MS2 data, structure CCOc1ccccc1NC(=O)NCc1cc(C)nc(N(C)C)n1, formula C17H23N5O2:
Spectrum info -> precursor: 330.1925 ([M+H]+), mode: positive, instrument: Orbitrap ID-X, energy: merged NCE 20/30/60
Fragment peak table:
s, over 30% | 150.1025 [C8H12N3+] 167.1291 [C8H15N4+] 193.1084 [C9H13N4O+] 330.1925 [C17H24N5O2+]
m, 5 to 30% | 109.0758 [C6H9N2+] 136.0392 [C7H6NO2+] 165.1135 [C8H13N4+]
w, up to 5% | 44.0494 [C2H6N+] 94.0649 [C6H8N+] 107.0602 [C6H7N2+] 123.0915 [C7H11N2+] 138.1025 [C7H12N3+]
